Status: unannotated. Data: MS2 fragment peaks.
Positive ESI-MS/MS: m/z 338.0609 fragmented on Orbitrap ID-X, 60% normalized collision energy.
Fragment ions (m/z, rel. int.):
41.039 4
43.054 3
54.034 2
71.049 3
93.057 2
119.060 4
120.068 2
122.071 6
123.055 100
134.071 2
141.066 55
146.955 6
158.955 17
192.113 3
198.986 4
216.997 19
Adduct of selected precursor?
[M+H]+
Fragment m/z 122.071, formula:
C6H8N3+
Formula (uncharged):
C13H16BrN5O
Annotated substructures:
amide, pyrazole, aryl bromide
Top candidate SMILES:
Cc1cc(C(=O)N2CC(Cn3cc(Br)cn3)C2)nn1C
